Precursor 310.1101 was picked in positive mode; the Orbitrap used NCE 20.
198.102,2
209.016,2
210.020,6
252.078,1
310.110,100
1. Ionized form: [M+H]+
2. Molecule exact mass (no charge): 309.1033
3. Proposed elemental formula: C18H16ClN3
4. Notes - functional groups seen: aniline nitrogen, benzene ring, pyrazole, aryl chloride
5. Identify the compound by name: 5-(4-chlorophenyl)-2,7-dimethyl-5,6-dihydropyrazolo[1,5-c]quinazoline
6. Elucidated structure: Cc1cc2n(n1)C(c1ccc(Cl)cc1)Nc1c(C)cccc1-2
